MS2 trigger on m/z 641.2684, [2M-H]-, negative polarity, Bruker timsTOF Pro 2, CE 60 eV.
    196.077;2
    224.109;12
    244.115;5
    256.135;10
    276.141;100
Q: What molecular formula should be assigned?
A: C17H20FNO4
Q: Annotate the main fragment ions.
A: 276.141 C16H19FNO2-, 244.115 C15H15FNO-, 224.109 C15H14NO-
Q: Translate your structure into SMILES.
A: COC1(CC(=O)N2CCc3cc(F)c(C(=O)O)cc3C2)CCC1
